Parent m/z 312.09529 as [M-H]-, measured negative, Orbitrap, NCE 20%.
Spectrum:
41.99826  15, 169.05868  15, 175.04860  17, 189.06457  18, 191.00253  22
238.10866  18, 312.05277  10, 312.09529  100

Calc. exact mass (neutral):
313.1038
From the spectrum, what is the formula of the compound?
C14H14F3N3O2
Fragment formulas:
189.06457 C8H8F3N2-, 175.04860 C7H6F3N2-, 169.05868 C8H7F2N2-
Predicted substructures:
amide; furan; pyrazole; trifluoromethyl
Assigned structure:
c1coc(CNC(=O)Cn2nc(C(F)(F)F)cc2C2CC2)c1
